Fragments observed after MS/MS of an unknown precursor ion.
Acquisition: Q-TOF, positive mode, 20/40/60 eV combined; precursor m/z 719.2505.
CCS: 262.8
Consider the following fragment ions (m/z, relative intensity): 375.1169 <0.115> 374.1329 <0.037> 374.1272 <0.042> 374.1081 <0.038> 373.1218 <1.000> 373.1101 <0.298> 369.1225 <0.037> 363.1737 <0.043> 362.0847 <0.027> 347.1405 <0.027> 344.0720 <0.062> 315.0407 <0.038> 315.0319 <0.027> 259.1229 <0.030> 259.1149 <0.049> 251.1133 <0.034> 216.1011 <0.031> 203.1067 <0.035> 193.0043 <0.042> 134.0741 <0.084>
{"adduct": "[2M+Na]+", "neutral_mass": "348.1310", "precursor_ion": "C32H30F6N12Na+", "formula": "C16H15F3N6", "rdbe": "11", "groups": "aniline nitrogen, benzene ring, pyrazole, pyrimidine, trifluoromethyl", "smiles": "N1(c2ccc(C(F)(F)F)cc2)CC(Nc2ncnc3c2cnn3C)C1", "name": "N-{1-methyl-1H-pyrazolo[3,4-d]pyrimidin-4-yl}-1-[4-(trifluoromethyl)phenyl]azetidin-3-amine"}
